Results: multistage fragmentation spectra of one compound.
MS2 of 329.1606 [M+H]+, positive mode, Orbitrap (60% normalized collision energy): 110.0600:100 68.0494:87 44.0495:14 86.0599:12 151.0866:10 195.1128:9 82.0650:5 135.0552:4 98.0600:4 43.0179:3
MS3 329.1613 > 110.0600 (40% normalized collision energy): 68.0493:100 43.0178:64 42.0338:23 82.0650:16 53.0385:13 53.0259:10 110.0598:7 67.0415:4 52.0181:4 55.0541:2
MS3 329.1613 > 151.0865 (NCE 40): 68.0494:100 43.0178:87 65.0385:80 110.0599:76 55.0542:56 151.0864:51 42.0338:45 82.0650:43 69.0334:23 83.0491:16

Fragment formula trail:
C17H21N4O3+ -(C11H13N3O2)-> C6H8NO+
C17H21N4O3+ -(C9H10N2O2)-> C8H11N2O+
- Elemental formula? C17H20N4O3
- Which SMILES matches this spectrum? Cc1noc(C)c1CCC(=O)NCCn1cc(-c2ccco2)cn1
